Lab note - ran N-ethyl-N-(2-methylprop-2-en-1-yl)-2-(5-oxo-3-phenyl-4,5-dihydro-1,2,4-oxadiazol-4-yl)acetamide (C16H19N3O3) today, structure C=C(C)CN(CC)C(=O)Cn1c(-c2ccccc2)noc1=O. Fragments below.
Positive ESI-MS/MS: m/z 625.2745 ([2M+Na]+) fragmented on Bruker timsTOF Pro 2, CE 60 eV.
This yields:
**high [> 30 %]** 131.0600 [C8H7N2+] 324.1316
**mid [5–30 %]** 100.1131 [C6H14N+]
CCS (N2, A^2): 246.9
